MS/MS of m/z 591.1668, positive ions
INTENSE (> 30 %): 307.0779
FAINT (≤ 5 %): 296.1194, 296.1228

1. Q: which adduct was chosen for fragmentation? [2M+Na]+
2. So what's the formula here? C12H11F3N4O
3. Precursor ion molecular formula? C24H22F6N8NaO2+
4. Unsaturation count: 8
5. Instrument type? Bruker timsTOF Pro 2
6. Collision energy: 20/40 eV combined
7. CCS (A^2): 245.0
